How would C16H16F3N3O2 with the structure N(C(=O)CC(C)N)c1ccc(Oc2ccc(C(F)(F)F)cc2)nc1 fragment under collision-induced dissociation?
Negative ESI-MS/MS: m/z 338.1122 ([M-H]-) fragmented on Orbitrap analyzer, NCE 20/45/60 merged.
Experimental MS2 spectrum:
108.0320:390 135.0189:75 161.0208:56 226.0470:101 253.0579:549 338.1100:999
